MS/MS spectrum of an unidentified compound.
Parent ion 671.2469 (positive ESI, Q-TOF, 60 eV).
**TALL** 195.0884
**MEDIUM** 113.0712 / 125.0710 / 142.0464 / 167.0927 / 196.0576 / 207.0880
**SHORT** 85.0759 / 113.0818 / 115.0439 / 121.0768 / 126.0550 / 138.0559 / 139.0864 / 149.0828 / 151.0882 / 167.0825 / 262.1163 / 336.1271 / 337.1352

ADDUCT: [2M+H]+
NEUTRAL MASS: 335.1194
PRECURSOR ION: C30H31F4N10O4+
FORMULA: C15H15F2N5O2
RDBE: 10
GROUPS: amide; lactam; benzene ring; aryl fluoride
NAME: 1-(3,5-difluorophenyl)-N-(1,5-dimethyl-1H-1,2,3-triazol-4-yl)-5-oxopyrrolidine-3-carboxamide
SMILES: Cc1c(NC(=O)C2CC(=O)N(c3cc(F)cc(F)c3)C2)nnn1C
